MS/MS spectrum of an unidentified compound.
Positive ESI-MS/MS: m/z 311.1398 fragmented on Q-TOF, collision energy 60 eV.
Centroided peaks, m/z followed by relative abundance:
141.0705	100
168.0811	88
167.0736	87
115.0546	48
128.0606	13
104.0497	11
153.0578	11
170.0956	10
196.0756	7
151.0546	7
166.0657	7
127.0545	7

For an [M+H]+ ion, the uncharged species has mass 311.1398 - 1.0073 = 310.1325 Da.
Accurate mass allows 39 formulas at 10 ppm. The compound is C18H18N2O3 (+2.5 ppm, 11 rings plus double bonds).
Peak-by-peak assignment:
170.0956 C12H12N+, loss of C6H7NO3
168.0811 C12H10N+, loss of C6H9NO3
167.0736 C12H9N+, loss of C6H10NO3
153.0578 C11H7N+, loss of C7H12NO3
104.0497 C7H6N+, loss of C11H13NO3
Suggested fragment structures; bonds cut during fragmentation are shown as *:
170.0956 *c1ccc(-c2ccccc2)nc1C
168.0811 *c1ccc(-c2ccccc2)nc1C
167.0736 *c1ccc(-c2ccccc2)nc1C
153.0578 *c1ccc(-c2ccccc2)nc1*
Record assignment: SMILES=Cc1nc(-c2ccccc2)ccc1C(=O)N1CCCC1C(=O)O; formula=C18H18N2O3
